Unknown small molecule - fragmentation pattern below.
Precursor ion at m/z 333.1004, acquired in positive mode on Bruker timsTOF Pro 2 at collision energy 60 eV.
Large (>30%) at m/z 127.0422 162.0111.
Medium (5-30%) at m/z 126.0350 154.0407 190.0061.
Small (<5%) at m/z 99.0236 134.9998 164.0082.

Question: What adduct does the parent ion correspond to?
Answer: [M+H]+
Question: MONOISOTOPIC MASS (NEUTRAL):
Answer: 332.0928
Question: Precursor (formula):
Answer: C17H18ClN2O3+
Question: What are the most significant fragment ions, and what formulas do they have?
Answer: 190.0061 C10H5ClNO+, 162.0111 C9H5ClN+, 127.0422 C9H5N+, 126.0350 C9H4N+
Question: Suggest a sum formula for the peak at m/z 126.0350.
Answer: C9H4N+
Question: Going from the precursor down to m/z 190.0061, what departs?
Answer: C7H13NO2
Question: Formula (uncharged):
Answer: C17H17ClN2O3
Question: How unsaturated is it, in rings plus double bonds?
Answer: 10
Question: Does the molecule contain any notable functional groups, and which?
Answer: carboxylic acid; amide; benzene ring; pyridine; piperidine; aryl chloride
Question: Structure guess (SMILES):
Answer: CC1CC(C(=O)O)CN(C(=O)c2cc(Cl)cc3cccnc23)C1
